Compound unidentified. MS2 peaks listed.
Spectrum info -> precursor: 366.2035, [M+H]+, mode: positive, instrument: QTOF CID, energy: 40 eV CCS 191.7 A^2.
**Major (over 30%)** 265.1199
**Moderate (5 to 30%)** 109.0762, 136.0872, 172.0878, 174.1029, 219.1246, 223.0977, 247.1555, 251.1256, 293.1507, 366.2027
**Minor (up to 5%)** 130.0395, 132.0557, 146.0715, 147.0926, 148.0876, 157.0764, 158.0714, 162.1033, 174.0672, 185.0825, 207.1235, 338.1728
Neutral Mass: 365.1964
Precursor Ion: C19H24N7O+
Formula: C19H23N7O
Rdbe: 12
Smiles: Cc1nc(C(=O)N(C)C)nc(N2CCC(Nc3ccnc(C#N)c3)C2)c1C
Name: 4-[(3R)-3-[(2-cyanopyridin-4-yl)amino]pyrrolidin-1-yl]-N,N,5,6-tetramethylpyrimidine-2-carboxamide
